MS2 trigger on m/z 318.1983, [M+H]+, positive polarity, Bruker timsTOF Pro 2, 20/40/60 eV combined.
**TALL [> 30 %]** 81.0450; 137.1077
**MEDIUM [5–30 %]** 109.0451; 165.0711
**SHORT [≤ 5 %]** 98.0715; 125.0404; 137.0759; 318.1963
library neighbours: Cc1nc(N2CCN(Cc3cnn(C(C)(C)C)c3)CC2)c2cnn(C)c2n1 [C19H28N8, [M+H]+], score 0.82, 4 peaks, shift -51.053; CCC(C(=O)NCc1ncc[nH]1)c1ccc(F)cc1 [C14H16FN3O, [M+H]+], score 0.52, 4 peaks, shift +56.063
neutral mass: 317.1903
candidate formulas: C18H24FN3O (+2.2 ppm), C12H26F3N3O3 (-5.1 ppm), C21H23N3 (+5.8 ppm); 16 CHNOPSFCl formulas within 10 ppm
formula: C18H24FN3O
rdbe: 8
smiles: CC(C)(C)n1cc(CNC2CCCOc3ccc(F)cc32)cn1
